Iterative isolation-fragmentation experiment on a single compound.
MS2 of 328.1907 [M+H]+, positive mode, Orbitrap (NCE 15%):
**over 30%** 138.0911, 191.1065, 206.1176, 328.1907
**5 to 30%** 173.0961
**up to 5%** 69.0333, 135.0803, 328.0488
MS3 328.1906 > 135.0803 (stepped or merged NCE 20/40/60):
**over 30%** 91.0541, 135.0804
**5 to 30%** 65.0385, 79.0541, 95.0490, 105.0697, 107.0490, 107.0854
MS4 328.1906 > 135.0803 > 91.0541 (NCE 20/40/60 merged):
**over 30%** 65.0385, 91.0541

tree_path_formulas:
C20H26NO3+ -(C11H15NO2)-> C9H11O+ -(C2H4O)-> C7H7+
{"formula": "C20H25NO3", "smiles": "CCc1ccc(OCCCC(=O)Nc2cc(C)ccc2OC)cc1", "name": "4-(4-ethylphenoxy)-N-(2-methoxy-5-methylphenyl)butanamide"}
